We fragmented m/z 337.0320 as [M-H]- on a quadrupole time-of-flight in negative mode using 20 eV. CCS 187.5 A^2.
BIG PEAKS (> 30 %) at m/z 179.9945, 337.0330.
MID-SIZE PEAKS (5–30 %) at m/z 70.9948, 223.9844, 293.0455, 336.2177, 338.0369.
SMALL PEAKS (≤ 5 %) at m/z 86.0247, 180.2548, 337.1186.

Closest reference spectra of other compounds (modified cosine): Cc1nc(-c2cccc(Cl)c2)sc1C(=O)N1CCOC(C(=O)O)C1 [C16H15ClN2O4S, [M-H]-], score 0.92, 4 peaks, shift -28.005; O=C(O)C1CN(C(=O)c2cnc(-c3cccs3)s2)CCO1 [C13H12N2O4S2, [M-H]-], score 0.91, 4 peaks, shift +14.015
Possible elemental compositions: C14H14N2O4S2 (-0.7 ppm), C15H13ClFN2O2P (+1.6 ppm), C10H7F5N6S (+5.8 ppm); 124 CHNOPSFCl formulas within 10 ppm
Which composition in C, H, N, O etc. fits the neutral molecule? C14H14N2O4S2
Compute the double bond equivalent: 9
Compound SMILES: Cc1nc(-c2cccs2)sc1C(=O)N1CCOC(C(=O)O)C1
Compound: 4-[4-methyl-2-(thiophen-2-yl)-1,3-thiazole-5-carbonyl]morpholine-2-carboxylic acid
